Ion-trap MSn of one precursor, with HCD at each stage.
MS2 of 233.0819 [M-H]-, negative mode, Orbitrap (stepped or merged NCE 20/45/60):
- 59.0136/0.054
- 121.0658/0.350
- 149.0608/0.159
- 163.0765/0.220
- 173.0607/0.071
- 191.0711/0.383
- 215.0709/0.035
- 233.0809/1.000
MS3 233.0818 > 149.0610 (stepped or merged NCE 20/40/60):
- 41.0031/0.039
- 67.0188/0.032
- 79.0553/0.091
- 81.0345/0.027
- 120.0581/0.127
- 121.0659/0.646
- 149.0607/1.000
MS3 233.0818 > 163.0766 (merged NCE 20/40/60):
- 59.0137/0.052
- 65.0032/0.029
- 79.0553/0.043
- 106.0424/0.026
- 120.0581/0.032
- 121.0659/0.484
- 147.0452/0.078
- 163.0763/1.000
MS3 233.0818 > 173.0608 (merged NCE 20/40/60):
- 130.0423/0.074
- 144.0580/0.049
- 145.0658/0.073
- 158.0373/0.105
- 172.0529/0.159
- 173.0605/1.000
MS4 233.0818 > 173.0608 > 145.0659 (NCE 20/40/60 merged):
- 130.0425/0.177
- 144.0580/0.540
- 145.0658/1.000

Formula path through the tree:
C13H13O4- -(C4H4O2)-> C9H9O2-
C13H13O4- -(C3H2O2)-> C10H11O2-
C13H13O4- -(C2H4O2)-> C11H9O2- -(CO)-> C10H9O-
Provide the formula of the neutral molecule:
C13H14O4
Origin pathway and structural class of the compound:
Polyketides > Naphthalenes
Structure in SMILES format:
CC(=O)c1c(O)cc2c(c1C)C(=O)CC(O)C2
Annotated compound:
GTRI-02
